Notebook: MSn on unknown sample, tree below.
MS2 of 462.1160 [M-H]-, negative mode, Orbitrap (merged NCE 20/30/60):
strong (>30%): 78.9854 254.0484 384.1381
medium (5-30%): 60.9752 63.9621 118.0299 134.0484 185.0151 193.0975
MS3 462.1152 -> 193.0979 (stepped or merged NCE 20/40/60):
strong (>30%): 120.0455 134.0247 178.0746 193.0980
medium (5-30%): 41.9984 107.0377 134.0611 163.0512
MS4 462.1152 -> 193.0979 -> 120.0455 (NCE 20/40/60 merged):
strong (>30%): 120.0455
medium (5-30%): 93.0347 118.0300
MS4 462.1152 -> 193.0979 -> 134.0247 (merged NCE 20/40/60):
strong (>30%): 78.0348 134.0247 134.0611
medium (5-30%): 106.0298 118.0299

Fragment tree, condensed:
C21H24N3O5S2- -(C11H11NO3S2)-> C10H13N2O2- -(C3H7NO)-> C7H6NO-
C21H24N3O5S2- -(C11H11NO3S2)-> C10H13N2O2- -(C3H9N)-> C7H4NO2-
FORMULA	C21H25N3O5S2
SMILES	COc1ccc(N(C(C)C(=O)NN=Cc2ccc(OC3CSC3)cc2)S(C)(=O)=O)cc1
